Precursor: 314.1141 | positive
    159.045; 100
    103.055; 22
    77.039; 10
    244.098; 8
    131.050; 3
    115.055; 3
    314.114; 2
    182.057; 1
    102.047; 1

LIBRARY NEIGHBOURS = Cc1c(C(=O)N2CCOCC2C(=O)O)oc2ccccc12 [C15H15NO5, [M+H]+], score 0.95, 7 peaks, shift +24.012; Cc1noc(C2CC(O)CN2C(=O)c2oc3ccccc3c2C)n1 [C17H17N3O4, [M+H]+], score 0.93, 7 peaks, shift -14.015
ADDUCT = [M+H]+
CANDIDATE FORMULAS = C16H15N3O4 (+1.8 ppm), C17H11N7 (-2.5 ppm), C13H22ClF2NOS (-3.3 ppm), C14H20FN3S2 (-4.6 ppm); 45 CHNOPSFCl formulas within 10 ppm
FORMULA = C16H15N3O4
FRAGMENTS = 159.045 C10H7O2+; 103.055 C8H7+; 77.039 C6H5+
SMILES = Cc1c(C(=O)N2CCOCC2c2ncon2)oc2ccccc12
INSTRUMENT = Bruker timsTOF Pro 2
COLLISION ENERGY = stepped 20/40/60 eV
CCS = 167.4
